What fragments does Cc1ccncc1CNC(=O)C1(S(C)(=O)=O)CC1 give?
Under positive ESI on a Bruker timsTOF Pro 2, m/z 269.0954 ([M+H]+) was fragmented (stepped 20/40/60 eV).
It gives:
strong (>30%): 106.0660 [C7H8N+] 269.0961 [C12H17N2O3S+]
medium (5-30%): 77.0394 [C6H5+] 94.0660 [C6H8N+] 121.0768 [C7H9N2+]
weak (<5%): 78.0356 79.0551 147.0116 [C5H7O3S+]
